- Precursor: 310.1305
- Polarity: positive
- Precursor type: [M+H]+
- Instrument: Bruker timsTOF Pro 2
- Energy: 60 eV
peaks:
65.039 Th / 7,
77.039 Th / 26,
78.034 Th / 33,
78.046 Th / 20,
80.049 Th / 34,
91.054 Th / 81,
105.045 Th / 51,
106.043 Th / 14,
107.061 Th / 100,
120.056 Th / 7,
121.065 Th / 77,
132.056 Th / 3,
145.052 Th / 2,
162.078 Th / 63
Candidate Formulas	C13H16FN5O3 (-1.6 ppm), C16H15N5O2 (+2.1 ppm), C14H20N3O3P (-3.2 ppm), C8H19F4N5OS (-4.6 ppm), C7H18F3N5O5 (-9.0 ppm); 32 CHNOPSFCl formulas within 10 ppm
Formula	C16H15N5O2
Smiles	COc1cccc(CC(=O)Nc2nnc(-c3ccccn3)[nH]2)c1
